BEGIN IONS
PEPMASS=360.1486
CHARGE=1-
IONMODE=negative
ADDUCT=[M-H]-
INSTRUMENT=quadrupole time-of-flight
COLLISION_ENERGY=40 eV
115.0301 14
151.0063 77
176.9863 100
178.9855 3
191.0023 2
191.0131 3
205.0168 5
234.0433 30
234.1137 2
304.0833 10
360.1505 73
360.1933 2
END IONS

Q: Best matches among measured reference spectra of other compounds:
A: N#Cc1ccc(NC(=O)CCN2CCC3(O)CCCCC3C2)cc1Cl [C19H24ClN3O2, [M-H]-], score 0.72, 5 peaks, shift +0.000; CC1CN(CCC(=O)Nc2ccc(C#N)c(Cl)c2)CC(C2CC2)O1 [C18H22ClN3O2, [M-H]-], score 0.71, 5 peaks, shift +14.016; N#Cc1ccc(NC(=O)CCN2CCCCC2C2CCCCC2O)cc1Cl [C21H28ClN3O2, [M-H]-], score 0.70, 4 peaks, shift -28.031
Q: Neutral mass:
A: 361.1557
Q: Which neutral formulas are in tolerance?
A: C16H27NO6S (-0.1 ppm), C10H26ClFN7O2P (+0.2 ppm), C19H24ClN3O2 (+0.5 ppm), C12H21ClFN9O (+4.7 ppm), C12H29ClN3O5P (+7.0 ppm); 65 CHNOPSFCl formulas within 10 ppm
Q: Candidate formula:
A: C19H24ClN3O2
Q: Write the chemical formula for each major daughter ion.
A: 234.0433 C11H9ClN3O-, 205.0168 C10H6ClN2O-, 176.9863 C8H2ClN2O-, 151.0063 C7H4ClN2-, 115.0301 C7H3N2-
Q: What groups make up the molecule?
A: amide; tertiary amine; nitrile; benzene ring; aryl chloride
Q: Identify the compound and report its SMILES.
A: CC1(C)CN(CCC(=O)Nc2ccc(C#N)c(Cl)c2)C1C1CCCO1
Q: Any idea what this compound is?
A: N-(3-chloro-4-cyanophenyl)-3-[3,3-dimethyl-2-(oxolan-2-yl)azetidin-1-yl]propanamide
